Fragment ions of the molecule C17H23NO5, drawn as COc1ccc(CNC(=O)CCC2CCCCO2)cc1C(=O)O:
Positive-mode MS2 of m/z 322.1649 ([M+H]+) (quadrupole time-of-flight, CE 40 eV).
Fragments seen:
81.070	4	C6H9+
85.029	4	C4H5O2+
95.086	3	C7H11+
97.066	3	C6H9O+
105.034	6	C7H5O+
133.029	57	C8H5O2+
149.061	3	C9H9O2+
165.056	100	C9H9O3+
